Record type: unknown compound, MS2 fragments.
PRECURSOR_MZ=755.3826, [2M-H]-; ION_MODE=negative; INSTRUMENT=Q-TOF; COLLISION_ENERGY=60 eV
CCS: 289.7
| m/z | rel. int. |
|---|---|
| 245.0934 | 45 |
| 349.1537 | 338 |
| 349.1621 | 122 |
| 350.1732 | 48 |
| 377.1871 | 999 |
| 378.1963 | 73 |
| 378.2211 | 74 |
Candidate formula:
C23H26N2O3
Identify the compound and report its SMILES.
O=C(Nc1ccc(C(=O)NC2CCOCC2)cc1)c1ccc(C2CCC2)cc1
Record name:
4-cyclobutyl-N-{4-[(oxan-4-yl)carbamoyl]phenyl}benzamide
